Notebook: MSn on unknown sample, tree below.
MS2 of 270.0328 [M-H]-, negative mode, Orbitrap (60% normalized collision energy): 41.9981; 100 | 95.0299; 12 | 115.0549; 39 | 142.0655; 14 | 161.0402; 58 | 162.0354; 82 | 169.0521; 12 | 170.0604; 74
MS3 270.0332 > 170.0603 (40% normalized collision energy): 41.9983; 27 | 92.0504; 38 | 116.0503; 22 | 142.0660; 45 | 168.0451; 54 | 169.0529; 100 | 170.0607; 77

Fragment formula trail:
C12H10ClFNO3- -(CH2ClFO2)-> C11H8NO-
Q: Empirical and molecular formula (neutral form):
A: C12H11ClFNO3
Q: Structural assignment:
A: O=C(O)C1CCCN1C(=O)c1cccc(F)c1Cl
